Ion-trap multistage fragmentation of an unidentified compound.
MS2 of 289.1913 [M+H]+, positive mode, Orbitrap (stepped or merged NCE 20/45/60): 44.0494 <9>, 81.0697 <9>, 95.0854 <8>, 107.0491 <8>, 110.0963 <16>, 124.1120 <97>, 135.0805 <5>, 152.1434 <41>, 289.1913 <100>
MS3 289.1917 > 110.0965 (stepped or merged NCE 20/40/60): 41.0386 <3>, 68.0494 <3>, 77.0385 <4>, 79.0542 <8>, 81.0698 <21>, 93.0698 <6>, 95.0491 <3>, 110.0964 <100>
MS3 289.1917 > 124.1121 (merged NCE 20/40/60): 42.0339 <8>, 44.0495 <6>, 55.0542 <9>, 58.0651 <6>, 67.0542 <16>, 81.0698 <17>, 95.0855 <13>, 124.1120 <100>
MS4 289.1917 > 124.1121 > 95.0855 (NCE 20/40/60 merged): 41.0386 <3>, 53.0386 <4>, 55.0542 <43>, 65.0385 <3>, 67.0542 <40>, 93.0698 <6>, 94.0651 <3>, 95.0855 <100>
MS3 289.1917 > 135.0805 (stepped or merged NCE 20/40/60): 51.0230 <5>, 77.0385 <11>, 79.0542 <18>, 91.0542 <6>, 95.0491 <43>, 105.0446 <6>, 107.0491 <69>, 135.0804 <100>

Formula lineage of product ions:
C17H25N2O2+ -(C10H13NO2)-> C7H12N+
C17H25N2O2+ -(C9H11NO2)-> C8H14N+ -(CH3N)-> C7H11+
C17H25N2O2+ -(C8H14N2O)-> C9H11O+
{"formula": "C17H24N2O2", "smiles": "C1CC2CN(CCCOc3ccc(C(N)=O)cc3)CC2C1"}
